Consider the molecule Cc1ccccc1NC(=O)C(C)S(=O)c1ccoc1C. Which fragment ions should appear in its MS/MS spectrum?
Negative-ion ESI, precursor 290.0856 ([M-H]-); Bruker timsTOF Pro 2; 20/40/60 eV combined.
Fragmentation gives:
Mz 160.076 Int 100 = C10H10NO-; Mz 209.050 Int 20 = C10H11NO2S-; Mz 106.067 Int 16 = C7H8N-; Mz 145.055 Int 8 = C9H7NO-; Mz 132.057 Int 3 = C9H8O-
Ion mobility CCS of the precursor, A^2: 163.8
